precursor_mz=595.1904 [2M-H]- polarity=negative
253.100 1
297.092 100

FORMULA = C13H18N2O4S
RDBE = 6
GROUPS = carboxylic acid; amide; morpholine; thiazole
NAME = 4-(4-tert-butyl-1,3-thiazole-5-carbonyl)morpholine-2-carboxylic acid
SMILES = CC(C)(C)c1ncsc1C(=O)N1CCOC(C(=O)O)C1
INSTRUMENT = Bruker timsTOF Pro 2
COLLISION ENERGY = 20 eV
CCS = 232.6
